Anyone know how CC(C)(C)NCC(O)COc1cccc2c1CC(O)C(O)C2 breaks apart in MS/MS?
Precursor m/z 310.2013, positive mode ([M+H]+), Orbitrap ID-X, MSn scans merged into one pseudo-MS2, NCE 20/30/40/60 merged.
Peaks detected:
254.1383 100 C13H20NO4+
310.2010 99 C17H28NO4+
201.0908 94 C13H13O2+
236.1279 59 C13H18NO3+
183.0803 41 C13H11O+
56.0493 32 C3H6N+
74.0599 26 C3H8NO+
145.0646 26 C10H9O+
171.0803 25 C12H11O+
159.0802 18 C11H11O+
128.0619 17 C10H8+
57.0697 14 C4H9+
91.0541 14 C7H7+
115.0541 14 C9H7+
155.0853 10
152.0619 9
